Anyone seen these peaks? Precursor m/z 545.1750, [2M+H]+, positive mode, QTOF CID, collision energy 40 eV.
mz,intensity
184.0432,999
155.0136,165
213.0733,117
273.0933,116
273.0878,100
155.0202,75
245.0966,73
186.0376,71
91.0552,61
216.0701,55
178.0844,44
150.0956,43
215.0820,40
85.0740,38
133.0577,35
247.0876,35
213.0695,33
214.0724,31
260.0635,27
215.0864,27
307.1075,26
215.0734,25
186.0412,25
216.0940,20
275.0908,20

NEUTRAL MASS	272.0831
FORMULA	C11H16N2O4S
GROUPS	amide; methoxy; sulfonamide; benzene ring
SMILES	CNS(=O)(=O)c1cccc(CNC(=O)COC)c1
